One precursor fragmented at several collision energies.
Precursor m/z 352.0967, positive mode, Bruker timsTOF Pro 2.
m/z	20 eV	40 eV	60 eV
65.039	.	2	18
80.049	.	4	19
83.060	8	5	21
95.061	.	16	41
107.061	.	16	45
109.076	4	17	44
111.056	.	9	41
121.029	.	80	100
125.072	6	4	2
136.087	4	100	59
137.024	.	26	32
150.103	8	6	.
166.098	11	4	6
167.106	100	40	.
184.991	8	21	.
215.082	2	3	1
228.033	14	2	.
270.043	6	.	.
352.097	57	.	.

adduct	[M+H]+
formula	C15H17N3O5S
smiles	Cn1cc(C2CN(S(=O)(=O)c3ccc4c(c3)OCO4)CCO2)cn1
